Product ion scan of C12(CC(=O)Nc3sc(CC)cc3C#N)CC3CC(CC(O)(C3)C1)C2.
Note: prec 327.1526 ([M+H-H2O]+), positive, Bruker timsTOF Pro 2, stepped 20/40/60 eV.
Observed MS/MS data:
WEAK, below 5%: 285.1066 [C16H17N2OS+]; 285.1441 [C17H21N2S+]. MEDIUM, 5-30%: 153.0489 [C7H9N2S+]; 175.1122 [C12H15O+]; 147.1178 [C11H15+]; 271.0908 [C15H15N2OS+]; 93.0704 [C7H9+]; 195.0594 [C9H11N2OS+]; 310.1271 [C19H20NOS+]; 77.0392 [C6H5+]; 131.0863 [C10H11+]; 119.0867 [C9H11+]. STRONG, above 30% of base peak: 133.1019 [C10H13+]; 327.1540 [C19H23N2OS+]; 105.0706 [C8H9+]; 91.0550 [C7H7+].
